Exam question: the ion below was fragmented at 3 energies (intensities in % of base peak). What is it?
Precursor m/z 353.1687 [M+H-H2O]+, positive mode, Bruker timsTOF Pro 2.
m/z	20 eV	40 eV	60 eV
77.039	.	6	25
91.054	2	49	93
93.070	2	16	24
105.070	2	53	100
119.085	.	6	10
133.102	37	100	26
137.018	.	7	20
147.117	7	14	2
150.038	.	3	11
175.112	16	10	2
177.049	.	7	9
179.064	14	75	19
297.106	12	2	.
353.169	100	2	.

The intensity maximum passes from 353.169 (C21H25N2OS+) at low energy to 105.070 (C8H9+) at high energy.
{"fragments": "297.106 C17H17N2OS+, 179.064 C9H11N2S+, 175.112 C12H15O+, 150.038 C8H8NS+, 147.117 C11H15+, 137.018 C6H5N2S+, 133.102 C10H13+, 119.085 C9H11+", "formula": "C21H26N2O2S", "smiles": "N#Cc1c(NC(=O)CC23CC4CC(CC(O)(C4)C2)C3)sc2c1CCCC2"}
